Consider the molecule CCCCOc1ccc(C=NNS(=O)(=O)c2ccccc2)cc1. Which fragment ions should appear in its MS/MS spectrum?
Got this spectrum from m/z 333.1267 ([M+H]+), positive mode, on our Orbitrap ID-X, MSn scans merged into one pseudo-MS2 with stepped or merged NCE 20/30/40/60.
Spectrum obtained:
[53.0386,12%] = C4H5+|[63.0229,7%] = C5H3+|[68.0130,17%]|[80.0494,23%]|
[81.0334,15%]|[90.0338,6%] = C6H4N+|[107.0490,11%] = C7H7O+|[107.0602,14%] = C6H7N2+|
[108.0443,15%]|[117.0446,5%] = C7H5N2+|[135.0552,100%] = C7H7N2O+|[136.0630,6%] = C7H8N2O+|
[143.0160,4%] = C6H7O2S+|[191.1179,91%] = C11H15N2O+|[192.1256,18%] = C11H16N2O+|[333.1264,50%] = C17H21N2O3S+
